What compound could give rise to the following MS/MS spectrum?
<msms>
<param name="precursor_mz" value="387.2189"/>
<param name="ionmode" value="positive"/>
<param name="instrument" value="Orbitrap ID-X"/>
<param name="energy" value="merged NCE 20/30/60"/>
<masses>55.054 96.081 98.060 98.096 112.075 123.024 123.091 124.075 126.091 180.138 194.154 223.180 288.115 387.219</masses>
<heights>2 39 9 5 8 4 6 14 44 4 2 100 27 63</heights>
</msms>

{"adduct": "[M+H]+", "neutral_mass": "386.2118", "precursor_ion": "C21H28FN4O2+", "fragments": "288.115 C15H15FN3O2+; 223.180 C13H23N2O+; 126.091 C7H12NO+; 124.075 C7H10NO+; 123.091 C7H11N2+; 112.075 C6H10NO+; 98.060 C5H8NO+; 96.081 C6H10N+", "formula": "C21H27FN4O2", "rdbe": "10", "groups": "amide; tertiary amine; benzene ring; piperidine; aryl fluoride", "smiles": "O=C(NC1CCCCC1)C1CCN(Cc2noc(-c3ccc(F)cc3)n2)CC1"}
